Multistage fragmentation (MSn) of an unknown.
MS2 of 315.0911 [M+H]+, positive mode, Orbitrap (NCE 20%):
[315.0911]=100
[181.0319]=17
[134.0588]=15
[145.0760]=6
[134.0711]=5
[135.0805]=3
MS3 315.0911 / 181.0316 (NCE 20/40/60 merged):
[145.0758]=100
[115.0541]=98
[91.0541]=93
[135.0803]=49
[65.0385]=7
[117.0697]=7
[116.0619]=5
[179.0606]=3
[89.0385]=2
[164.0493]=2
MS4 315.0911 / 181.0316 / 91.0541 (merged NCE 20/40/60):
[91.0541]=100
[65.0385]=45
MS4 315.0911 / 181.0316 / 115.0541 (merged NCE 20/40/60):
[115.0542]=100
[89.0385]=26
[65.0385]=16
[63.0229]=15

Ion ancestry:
C15H15N4O2S+, minus C6H6N4 gives C9H9O2S+, minus C2H2O2S gives C7H7+
C15H15N4O2S+, minus C6H6N4 gives C9H9O2S+, minus H2O2S gives C9H7+
Molecular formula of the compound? C15H14N4O2S. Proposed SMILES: c12ccc(S(=O)(=O)Nc3cccn4cnnc34)cc1CCC2. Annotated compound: N-{[1,2,4]TRIAZOLO[4,3-A]PYRIDIN-8-YL}-2,3-DIHYDRO-1H-INDENE-5-SULFONAMIDE.
